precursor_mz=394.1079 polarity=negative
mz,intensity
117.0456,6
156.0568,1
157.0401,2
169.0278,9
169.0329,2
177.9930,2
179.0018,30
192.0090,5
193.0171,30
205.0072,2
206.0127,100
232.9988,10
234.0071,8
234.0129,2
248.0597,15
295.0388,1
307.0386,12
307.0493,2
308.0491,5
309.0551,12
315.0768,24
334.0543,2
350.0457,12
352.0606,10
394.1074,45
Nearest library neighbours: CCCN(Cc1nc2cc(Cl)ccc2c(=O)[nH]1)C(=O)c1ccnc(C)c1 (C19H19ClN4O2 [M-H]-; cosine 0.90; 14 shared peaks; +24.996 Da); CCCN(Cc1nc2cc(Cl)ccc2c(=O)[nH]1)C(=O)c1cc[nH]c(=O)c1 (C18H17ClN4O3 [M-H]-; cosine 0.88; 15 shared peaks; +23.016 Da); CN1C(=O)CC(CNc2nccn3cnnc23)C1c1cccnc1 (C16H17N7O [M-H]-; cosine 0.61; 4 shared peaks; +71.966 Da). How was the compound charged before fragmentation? [M-H]-. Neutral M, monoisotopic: 395.1149. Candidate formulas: C20H18ClN5O2 (+0.7 ppm), C22H18FNO5 (-4.4 ppm), C13H27ClFNO7S (-7.3 ppm); 147 CHNOPSFCl formulas within 10 ppm. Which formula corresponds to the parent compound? C20H18ClN5O2. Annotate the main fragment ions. 352.0606 C17H11ClN5O2-, 350.0457 C17H9ClN5O2-, 315.0768 C17H9N5O2-, 248.0597 C12H11ClN3O-, 232.9988 C10H4ClN3O2-, 206.0127 C9H5ClN3O-, 193.0171 C9H6ClN2O-, 179.0018 C8H4ClN2O-. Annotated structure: CCCN(Cc1nc2cc(Cl)ccc2c(=O)[nH]1)C(=O)c1ccn2ccnc2c1. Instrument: Bruker timsTOF Pro 2. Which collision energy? 40 eV. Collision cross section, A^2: 196.7.
